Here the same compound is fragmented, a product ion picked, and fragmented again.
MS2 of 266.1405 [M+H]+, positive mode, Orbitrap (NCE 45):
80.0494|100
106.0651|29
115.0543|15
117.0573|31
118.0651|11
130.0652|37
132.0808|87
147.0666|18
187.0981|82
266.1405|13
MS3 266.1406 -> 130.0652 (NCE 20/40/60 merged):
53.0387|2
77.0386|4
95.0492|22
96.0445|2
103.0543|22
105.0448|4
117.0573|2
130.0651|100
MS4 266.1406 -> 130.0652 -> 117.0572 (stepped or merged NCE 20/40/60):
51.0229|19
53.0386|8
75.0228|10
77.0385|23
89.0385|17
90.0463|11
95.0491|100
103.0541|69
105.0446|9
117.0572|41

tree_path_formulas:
C15H16N5+ -(C6H8N4)-> C9H8N+ -(CH)-> C8H7N+
Which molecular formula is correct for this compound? C15H15N5. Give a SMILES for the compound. Cc1cc(C#N)nc(N2CCCC2c2cccnc2)n1.
